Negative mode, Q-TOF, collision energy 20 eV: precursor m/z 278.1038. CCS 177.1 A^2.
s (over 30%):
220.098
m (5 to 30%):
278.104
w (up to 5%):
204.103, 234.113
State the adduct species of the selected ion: [M-H]-
Molecular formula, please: C14H17NO5
Deduce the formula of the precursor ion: C14H16NO5-
Molecule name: 2-{3-methyl-4-[(2S)-oxolane-2-amido]phenoxy}acetic acid
Enter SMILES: Cc1cc(OCC(=O)O)ccc1NC(=O)C1CCCO1
